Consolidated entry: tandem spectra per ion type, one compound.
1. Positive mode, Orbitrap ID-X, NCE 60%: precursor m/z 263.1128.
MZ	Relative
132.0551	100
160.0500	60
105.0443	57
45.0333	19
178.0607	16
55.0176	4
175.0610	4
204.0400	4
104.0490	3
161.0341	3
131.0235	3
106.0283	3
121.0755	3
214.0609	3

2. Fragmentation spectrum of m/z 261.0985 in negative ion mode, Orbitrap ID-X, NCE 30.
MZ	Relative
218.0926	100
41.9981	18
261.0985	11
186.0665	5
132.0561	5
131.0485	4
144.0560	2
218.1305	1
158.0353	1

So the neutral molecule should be 262.1055 from 263.1128 as [M+H]+; 262.1058 from 261.0985 as [M-H]-.
Which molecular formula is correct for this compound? C12H14N4O3
Exercise: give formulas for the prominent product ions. from the [M-H]- precursor, 218.0926 C11H12N3O2-; 186.0665 C10H8N3O-; 132.0561 C7H6N3-; 131.0485 C7H5N3-; 41.9981 CNO-
What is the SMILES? COCCC(=O)Nc1ccc2[nH]nc(C(N)=O)c2c1
